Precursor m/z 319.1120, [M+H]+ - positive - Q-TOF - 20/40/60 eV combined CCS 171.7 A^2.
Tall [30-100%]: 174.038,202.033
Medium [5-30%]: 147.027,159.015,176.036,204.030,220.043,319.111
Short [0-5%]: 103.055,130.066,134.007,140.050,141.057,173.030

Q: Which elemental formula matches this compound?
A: C16H18N2O3S
Q: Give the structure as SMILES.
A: CCCN(CC(=O)O)C(=O)c1cccc(-c2nc(C)cs2)c1
